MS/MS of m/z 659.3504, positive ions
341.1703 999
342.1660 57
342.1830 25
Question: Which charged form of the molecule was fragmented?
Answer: [2M+Na]+
Question: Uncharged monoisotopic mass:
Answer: 318.1804
Question: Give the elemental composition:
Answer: C15H22N6O2
Question: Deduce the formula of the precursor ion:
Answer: C30H44N12NaO4+
Question: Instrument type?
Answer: Bruker timsTOF Pro 2
Question: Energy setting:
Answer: 20/40/60 eV combined
Question: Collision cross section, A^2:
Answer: 244.6
